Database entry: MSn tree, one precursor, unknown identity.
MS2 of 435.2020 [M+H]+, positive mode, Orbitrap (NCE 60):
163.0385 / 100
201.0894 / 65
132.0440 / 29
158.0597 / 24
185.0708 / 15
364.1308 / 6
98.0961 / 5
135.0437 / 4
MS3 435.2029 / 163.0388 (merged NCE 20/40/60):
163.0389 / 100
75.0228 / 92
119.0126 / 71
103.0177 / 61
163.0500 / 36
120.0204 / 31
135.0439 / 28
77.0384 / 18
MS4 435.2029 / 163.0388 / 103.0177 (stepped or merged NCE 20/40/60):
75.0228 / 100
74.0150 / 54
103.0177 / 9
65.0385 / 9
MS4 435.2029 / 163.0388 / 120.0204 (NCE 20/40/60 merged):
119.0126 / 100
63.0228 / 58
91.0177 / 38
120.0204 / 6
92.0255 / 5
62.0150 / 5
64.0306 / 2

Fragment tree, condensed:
C24H27N4O4+, minus C15H20N4O gives C9H7O3+, minus C2H4O2 gives C7H3O+
C24H27N4O4+, minus C15H20N4O gives C9H7O3+, minus C2H3O gives C7H4O2+
FORMULA	C24H26N4O4
SMILES	COC(=O)c1ccc(C(=O)NCc2nn(CCN3CCCC3)c(=O)c3ccccc23)cc1
